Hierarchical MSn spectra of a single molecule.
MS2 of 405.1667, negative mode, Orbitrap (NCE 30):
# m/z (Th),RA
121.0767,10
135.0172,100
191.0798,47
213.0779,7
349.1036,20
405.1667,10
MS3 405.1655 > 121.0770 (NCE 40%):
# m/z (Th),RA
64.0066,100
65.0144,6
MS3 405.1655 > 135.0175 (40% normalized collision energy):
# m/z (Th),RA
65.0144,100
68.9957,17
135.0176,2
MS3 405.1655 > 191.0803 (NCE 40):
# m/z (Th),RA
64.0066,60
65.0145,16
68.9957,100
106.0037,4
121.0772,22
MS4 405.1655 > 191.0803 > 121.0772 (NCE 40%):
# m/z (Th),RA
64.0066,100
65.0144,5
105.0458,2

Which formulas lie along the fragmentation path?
C19H20F3N6O- -(C12H11F3N4O)-> C7H9N2-
C19H20F3N6O- -(C15H18N4O)-> C4H2F3N2-
C19H20F3N6O- -(C11H10N4O)-> C8H10F3N2- -(CHF3)-> C7H9N2-
Q: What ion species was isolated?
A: [M-H]-
Q: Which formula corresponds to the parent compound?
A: C19H21F3N6O
Q: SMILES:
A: Cc1cc(C)n(-c2ccc(NC(=O)c3cnn(C(C)(C)C)c3C(F)(F)F)cn2)n1
